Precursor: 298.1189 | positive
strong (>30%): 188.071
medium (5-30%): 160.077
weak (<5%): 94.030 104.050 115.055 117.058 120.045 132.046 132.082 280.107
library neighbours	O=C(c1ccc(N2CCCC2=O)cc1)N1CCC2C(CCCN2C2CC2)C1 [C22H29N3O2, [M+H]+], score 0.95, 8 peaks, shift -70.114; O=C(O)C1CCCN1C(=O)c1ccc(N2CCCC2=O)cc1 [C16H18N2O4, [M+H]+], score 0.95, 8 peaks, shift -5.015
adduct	[M+H]+
formula	C16H15N3O3
precursor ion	C16H16N3O3+
fragments	188.071 C11H10NO2+, 160.077 C10H10NO+, 120.045 C7H6NO+
smiles	O=C(Nc1ncccc1O)c1ccc(N2CCCC2=O)cc1
instrument	Bruker timsTOF Pro 2
collision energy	40 eV
ccs	173.2
